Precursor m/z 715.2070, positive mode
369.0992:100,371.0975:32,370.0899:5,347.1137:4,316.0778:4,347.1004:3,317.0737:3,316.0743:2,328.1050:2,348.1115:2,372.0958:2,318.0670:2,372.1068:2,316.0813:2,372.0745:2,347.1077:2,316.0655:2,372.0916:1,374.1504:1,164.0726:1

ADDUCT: [2M+Na]+
FORMULA: C18H19ClN2O3
RDBE: 10
GROUPS: amide; benzene ring; aryl chloride
SMILES: CCN(C(=O)COc1cccc(C(=O)NC)c1)c1ccccc1Cl
INSTRUMENT: Bruker timsTOF Pro 2
COLLISION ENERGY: 40 eV
CCS: 252.3
